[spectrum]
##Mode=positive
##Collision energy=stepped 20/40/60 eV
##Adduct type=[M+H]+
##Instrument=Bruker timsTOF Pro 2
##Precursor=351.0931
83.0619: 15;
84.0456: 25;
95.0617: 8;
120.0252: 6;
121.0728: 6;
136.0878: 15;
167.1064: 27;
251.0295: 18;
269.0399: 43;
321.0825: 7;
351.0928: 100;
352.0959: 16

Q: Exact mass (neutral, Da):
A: 350.0849
Q: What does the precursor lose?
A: CH2O (formaldehyde) to 321.0825
Q: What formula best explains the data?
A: C15H15FN4O3S
Q: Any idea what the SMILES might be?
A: Cn1cc(C2OCCC2NS(=O)(=O)c2cccc(F)c2C#N)cn1
